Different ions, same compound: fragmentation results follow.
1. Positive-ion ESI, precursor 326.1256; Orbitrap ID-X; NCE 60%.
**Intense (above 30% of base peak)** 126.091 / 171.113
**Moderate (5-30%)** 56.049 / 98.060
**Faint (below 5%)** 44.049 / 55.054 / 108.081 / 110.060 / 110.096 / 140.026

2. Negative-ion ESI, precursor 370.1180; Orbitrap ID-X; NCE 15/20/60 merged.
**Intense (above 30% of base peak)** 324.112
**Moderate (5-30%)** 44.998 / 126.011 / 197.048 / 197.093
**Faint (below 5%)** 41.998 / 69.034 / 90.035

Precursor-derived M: 325.1183 from 326.1256 as [M+H]+, 325.1198 from 370.1180 as [M+HCOO]-.
Formula	C15H20ClN3O3
Fragments	from the [M+H]+ precursor, 171.113 C8H15N2O2+; 126.091 C7H12NO+; 98.060 C5H8NO+; 56.049 C3H6N+
Name	1-{1-[(2-chlorophenyl)carbamoyl]ethyl}-4-hydroxypiperidine-4-carboxamide
Smiles	CC(C(=O)Nc1ccccc1Cl)N1CCC(O)(C(N)=O)CC1
